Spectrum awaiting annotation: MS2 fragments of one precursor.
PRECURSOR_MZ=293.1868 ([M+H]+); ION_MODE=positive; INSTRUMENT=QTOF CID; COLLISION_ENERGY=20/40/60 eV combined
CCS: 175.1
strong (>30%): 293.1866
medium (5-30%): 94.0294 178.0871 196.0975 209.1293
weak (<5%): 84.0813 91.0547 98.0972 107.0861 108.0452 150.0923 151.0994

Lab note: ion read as [M+H]+, so M = 293.1868 - 1.0073 = 292.1795 Da.
Searched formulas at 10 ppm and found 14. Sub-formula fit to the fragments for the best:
C9H24N8OS +0.5 ppm, 63%
C16H24N2O3 +2.8 ppm, 100%
C9H21FN8O2 +8.1 ppm, 68%
Final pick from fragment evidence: C16H24N2O3, at +2.8 ppm, RDBE 6.
Peak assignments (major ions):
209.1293 C11H17N2O2+, loss of C5H8O
178.0871 C10H12NO2+, loss of C6H13NO
151.0994 C9H13NO+, loss of C7H12NO2
150.0923 C9H12NO+, loss of C7H13NO2
108.0452 C6H6NO+, loss of C10H19NO2
94.0294 C5H4NO+, loss of C11H21NO2
For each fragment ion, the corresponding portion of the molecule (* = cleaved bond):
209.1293 *N(C)C(=O)c1cc(O)nc(CC(C)C)c1
178.0871 *C(=O)c1cc(O)nc(CC(C)C)c1
151.0994 *c1cc(O)nc(CC(C)C)c1
150.0923 *c1cc(O)nc(CC(C)C)c1
The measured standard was 2-hydroxy-N-methyl-6-(2-methylpropyl)-N-{[(2S)-oxolan-2-yl]methyl}pyridine-4-carboxamide (C16H24N2O3), SMILES CC(C)Cc1cc(C(=O)N(C)CC2CCCO2)cc(O)n1.
